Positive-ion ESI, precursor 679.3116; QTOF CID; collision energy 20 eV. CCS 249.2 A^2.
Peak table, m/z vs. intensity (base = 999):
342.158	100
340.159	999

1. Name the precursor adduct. [2M+H]+
2. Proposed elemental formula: C18H21N5S
